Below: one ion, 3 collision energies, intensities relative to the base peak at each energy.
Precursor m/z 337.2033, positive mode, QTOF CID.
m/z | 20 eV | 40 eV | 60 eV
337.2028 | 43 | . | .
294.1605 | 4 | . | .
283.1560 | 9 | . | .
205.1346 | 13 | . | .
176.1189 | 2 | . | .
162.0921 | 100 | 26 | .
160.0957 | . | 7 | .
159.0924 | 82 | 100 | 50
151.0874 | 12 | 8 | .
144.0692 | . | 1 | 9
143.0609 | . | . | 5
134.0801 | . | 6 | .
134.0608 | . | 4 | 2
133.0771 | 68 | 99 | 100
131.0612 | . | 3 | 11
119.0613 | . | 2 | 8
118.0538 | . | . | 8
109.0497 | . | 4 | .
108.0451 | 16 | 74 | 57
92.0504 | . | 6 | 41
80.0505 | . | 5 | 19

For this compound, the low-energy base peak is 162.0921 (C10H12NO+) and the high-energy base peak is 133.0771 (C8H9N2+).
ADDUCT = [M+H]+
FRAGMENTS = 205.1346 C12H17N2O+; 162.0921 C10H12NO+; 159.0924 C10H11N2+; 151.0874 C8H11N2O+; 133.0771 C8H9N2+; 131.0612 C8H7N2+; 108.0451 C6H6NO+; 92.0504 C6H6N+
FORMULA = C20H24N4O
SMILES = CC(NCc1ccc(OCC2CC2)nc1)c1nc2ccccc2n1C
